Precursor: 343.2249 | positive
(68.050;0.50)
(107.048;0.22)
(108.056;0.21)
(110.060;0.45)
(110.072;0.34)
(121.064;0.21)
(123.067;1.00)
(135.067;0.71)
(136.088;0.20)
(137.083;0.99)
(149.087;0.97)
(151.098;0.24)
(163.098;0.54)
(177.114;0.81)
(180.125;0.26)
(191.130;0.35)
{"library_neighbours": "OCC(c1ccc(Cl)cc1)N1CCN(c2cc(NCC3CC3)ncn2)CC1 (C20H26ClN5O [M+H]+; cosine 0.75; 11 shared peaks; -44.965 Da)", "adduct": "[M+H]+", "formula": "C18H26N6O", "fragments": "191.130 C10H15N4+, 177.114 C9H13N4+, 163.098 C8H11N4+, 137.083 C6H9N4+, 135.067 C6H7N4+, 123.067 C5H7N4+, 110.060 C6H8NO+, 68.050 C4H6N+", "rdbe": "9", "smiles": "Cc1noc(C)c1CN1CCN(c2cc(NCC3CC3)ncn2)CC1", "instrument": "Bruker timsTOF Pro 2", "collision_energy": "60 eV", "ccs": "196.1"}
